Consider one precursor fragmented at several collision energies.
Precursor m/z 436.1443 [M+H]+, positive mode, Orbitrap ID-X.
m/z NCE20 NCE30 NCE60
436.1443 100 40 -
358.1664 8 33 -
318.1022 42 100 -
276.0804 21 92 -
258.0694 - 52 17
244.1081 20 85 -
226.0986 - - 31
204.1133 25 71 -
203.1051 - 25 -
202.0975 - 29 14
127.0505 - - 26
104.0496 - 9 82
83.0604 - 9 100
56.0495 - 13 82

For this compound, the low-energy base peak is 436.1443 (C22H22N5O3S+) and the high-energy base peak is 83.0604 (C4H7N2+).
1. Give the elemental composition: C22H21N5O3S
2. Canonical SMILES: Cc1c(NC(=O)CSc2nnc(Cc3ccccc3)o2)c(=O)n(-c2ccccc2)n1C
